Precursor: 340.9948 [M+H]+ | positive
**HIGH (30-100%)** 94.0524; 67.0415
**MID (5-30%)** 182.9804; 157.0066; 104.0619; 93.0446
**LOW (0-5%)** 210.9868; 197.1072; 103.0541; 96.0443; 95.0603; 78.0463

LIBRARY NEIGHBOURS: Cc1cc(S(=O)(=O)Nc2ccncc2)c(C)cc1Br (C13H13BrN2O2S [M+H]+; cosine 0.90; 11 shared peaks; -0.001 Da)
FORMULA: C13H13BrN2O2S
GROUPS: sulfonamide, benzene ring, pyridine, aryl bromide
SMILES: Cc1cc(Br)c(S(=O)(=O)Nc2ccncc2)cc1C
NAME: 2-bromo-4,5-dimethyl-N-(4-pyridinyl)benzenesulfonamide
INSTRUMENT: Orbitrap ID-X
COLLISION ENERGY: NCE 60%
